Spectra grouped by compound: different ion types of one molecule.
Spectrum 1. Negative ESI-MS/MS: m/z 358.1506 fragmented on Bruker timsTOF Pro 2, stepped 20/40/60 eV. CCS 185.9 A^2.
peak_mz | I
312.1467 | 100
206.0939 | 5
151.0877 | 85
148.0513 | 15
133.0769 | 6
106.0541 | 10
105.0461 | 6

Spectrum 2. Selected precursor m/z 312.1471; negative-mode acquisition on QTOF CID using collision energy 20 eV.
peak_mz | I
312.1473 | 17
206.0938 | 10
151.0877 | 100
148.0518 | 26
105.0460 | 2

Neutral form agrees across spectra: 313.1524 from 358.1506 as [M+HCOO]-; 313.1544 from 312.1471 as [M-H]-.
Question: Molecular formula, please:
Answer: C16H19N5O2
Question: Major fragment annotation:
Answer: from the [M-H]- precursor, 206.0938 C10H12N3O2-, 151.0877 C8H11N2O-, 148.0518 C7H6N3O-
Question: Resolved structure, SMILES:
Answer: Cn1c(C#N)ccc1C(=O)NCC1CCCOC1c1cn[nH]c1
